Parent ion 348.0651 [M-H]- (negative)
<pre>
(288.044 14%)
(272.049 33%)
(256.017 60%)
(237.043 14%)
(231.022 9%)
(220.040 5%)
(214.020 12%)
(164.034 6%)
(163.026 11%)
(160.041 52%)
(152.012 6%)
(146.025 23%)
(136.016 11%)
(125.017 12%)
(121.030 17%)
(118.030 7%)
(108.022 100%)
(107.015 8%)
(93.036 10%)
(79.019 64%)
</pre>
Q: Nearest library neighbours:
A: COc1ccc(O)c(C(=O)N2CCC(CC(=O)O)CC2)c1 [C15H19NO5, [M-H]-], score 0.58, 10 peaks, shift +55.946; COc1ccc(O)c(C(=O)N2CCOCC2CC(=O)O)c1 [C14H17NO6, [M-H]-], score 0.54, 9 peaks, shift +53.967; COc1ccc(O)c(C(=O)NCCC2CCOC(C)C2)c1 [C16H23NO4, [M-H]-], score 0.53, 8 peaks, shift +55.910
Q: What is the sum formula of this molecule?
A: C17H16ClNO5
Q: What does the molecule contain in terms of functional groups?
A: carboxylic acid, amide, phenol, methoxy, benzene ring, aryl chloride
Q: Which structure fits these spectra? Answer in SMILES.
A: COc1ccc(O)c(C(=O)N(CC(=O)O)Cc2ccc(Cl)cc2)c1
Q: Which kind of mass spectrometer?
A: Bruker timsTOF Pro 2
Q: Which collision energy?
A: 60 eV
Q: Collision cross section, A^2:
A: 182.2
